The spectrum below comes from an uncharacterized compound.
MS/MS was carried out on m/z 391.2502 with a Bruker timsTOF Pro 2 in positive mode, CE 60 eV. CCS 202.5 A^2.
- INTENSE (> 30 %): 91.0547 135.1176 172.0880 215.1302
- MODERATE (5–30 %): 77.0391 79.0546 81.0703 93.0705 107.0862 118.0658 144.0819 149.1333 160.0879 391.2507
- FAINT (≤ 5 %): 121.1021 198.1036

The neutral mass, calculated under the [M+H]+ assumption, is 391.2502 - 1.0073 = 390.2429 Da.
There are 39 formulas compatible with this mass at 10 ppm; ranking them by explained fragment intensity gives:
C21H31FN4O2 -0.5 ppm, 100%
C24H30N4O +2.5 ppm, 100%
C21H34N4OS -6.2 ppm, 100%
C17H27FN10 +6.4 ppm, 100%
In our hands C24H30N4O and C17H27FN10 covered the product ions equally; we went with C24H30N4O (+2.5 ppm, RDBE 12).
Consistent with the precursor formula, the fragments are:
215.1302 C12H15N4+, loss of C12H16O
172.0880 C10H10N3+, loss of C14H21NO
160.0879 C9H10N3+, loss of C15H21NO
149.1333 C11H17+, loss of C13H14N4O
135.1176 C10H15+, loss of C14H16N4O
107.0862 C8H11+, loss of C16H20N4O
93.0705 C7H9+, loss of C17H22N4O
91.0547 C7H7+, loss of C17H24N4O; benzyl/tropylium
79.0546 C6H7+, loss of C18H24N4O
Explained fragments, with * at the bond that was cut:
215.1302 *N1CCn2c(Cc3ccccc3)nnc2C1
160.0879 *c1nnc(Cc2ccccc2)n1*
149.1333 *CC1C2CC3CC(C2)CC1C3
135.1176 *C1C2CC3CC(C2)CC1C3
Output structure O=C(CC1C2CC3CC(C2)CC1C3)N1CCn2c(Cc3ccccc3)nnc2C1, formula C24H30N4O.
This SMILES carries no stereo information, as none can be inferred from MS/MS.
